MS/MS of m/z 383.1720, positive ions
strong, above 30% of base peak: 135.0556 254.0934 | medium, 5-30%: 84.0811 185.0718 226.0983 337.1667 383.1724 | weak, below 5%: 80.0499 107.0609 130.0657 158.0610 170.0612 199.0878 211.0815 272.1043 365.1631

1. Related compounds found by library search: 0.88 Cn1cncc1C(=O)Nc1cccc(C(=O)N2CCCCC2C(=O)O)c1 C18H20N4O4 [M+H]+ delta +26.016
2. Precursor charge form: [M+H]+
3. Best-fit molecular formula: C20H22N4O4
4. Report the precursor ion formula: C20H23N4O4+
5. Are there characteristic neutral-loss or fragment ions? 84.0811 = tetrahydropyridinium (piperidine type)
6. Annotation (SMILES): Cc1ncc(C(=O)Nc2cccc(C(=O)N3CCCCC3C(=O)O)c2)c(C)n1
7. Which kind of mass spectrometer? Bruker timsTOF Pro 2
8. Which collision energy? stepped 20/40/60 eV
9. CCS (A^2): 184.5
